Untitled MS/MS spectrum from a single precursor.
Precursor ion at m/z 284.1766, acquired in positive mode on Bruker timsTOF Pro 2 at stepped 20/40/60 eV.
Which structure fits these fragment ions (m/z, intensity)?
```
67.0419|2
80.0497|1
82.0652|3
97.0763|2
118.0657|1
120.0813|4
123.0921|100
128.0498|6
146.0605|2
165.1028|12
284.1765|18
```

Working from [M+H]+: M = 284.1766 - 1.0073 = 283.1693 Da.
Candidates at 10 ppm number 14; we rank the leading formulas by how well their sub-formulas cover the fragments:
C17H21N3O +3.0 ppm, 100%
C14H22FN3O2 -1.0 ppm, 94%
C14H25N3OS -8.9 ppm, 94%
C10H18FN9 +8.5 ppm, 85%
Note: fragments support C17H21N3O best. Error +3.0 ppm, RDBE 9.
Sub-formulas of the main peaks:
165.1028 C9H13N2O+, loss of C8H9N
128.0498 C9H6N+, loss of C8H16N2O
123.0921 C7H11N2+, loss of C10H11NO
120.0813 C8H10N+, loss of C9H12N2O
Parts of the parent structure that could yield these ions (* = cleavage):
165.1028 *C(=O)CC(C)c1c(C)n[nH]c1C
123.0921 *C(C)c1c(C)n[nH]c1C
120.0813 *N1CCc2ccccc21
With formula C17H21N3O, the structure that explains the spectrum is Cc1n[nH]c(C)c1C(C)CC(=O)N1CCc2ccccc21.
